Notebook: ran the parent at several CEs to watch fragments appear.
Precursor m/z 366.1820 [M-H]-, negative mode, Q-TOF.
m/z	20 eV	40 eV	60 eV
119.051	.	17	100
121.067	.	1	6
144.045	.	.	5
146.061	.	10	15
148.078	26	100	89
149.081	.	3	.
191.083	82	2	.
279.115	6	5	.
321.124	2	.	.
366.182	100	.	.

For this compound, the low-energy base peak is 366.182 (C21H24N3O3-) and the high-energy base peak is 119.051 (C8H7O-).
From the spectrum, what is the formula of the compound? C21H25N3O3. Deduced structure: c1ccc(C(CC(=O)N(C)C)NC(=O)N2CCc3ccc(O)cc3C2)cc1.
